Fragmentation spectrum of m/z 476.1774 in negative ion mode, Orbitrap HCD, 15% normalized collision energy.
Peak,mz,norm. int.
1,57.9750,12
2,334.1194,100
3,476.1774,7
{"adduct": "[M-H]-", "candidate_formulas": "C23H32N3O4PS (-0.9 ppm), C25H27N5O3S (+2.5 ppm), C15H33Cl2N7O6 (-4.7 ppm); 119 CHNOPSFCl formulas within 5 ppm", "formula": "C25H27N5O3S", "fragments": "334.1194 C19H16N3O3-", "rdbe": "15", "groups": "amide; methoxy; benzene ring; indole", "smiles": "COc1ccc2[nH]cc(CCNC(=O)c3cccc(NC(=O)c4nnc(CC(C)C)s4)c3)c2c1", "name": "N-(3-{[2-(5-METHOXY-1H-INDOL-3-YL)ETHYL]CARBAMOYL}PHENYL)-5-(2-METHYLPROPYL)-1,3,4-THIADIAZOLE-2-CARBOXAMIDE"}
